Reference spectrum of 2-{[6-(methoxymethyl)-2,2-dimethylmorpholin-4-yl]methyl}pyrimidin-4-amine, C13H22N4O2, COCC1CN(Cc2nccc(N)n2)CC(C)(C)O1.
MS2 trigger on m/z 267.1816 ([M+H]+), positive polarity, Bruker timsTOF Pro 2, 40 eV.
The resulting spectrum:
81.0456  134 = C4H5N2+; 84.0816  182 = C5H10N+; 96.0564  157 = C4H6N3+; 98.0970  61 = C6H12N+; 108.0564  203 = C5H6N3+; 109.0642  999 = C7H9O+; 119.0611  35 = C7H7N2+; 122.0722  25 = C6H8N3+; 123.0670  28 = C5H7N4+; 134.0684  53; 135.0684  63 = C6H7N4+; 136.0877  99 = C7H10N3+; 137.0828  859 = C6H9N4+; 146.0722  177 = C8H8N3+; 148.0760  81; 150.1033  22 = C8H12N3+; 162.1026  22 = C9H12N3+; 163.0986  174 = C8H11N4+; 172.1338  73 = C9H18NO2+; 195.1249  63 = C9H15N4O+
Ion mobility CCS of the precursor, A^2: 163.4
